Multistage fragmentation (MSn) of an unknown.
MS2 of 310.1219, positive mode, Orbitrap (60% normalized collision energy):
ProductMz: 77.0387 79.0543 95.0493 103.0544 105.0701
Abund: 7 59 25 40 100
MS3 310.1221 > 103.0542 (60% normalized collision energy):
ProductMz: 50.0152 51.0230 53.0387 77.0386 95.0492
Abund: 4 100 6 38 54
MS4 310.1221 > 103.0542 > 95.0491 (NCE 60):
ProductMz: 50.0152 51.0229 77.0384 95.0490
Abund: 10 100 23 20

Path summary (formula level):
C14H20N3O3S+ -(C6H13N3O3S)-> C8H7+
- Fragmented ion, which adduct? [M+H]+
- What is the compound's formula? C14H19N3O3S
- SMILES: CCc1ccccc1S(=O)(=O)Nc1nnc(C(C)(C)C)o1
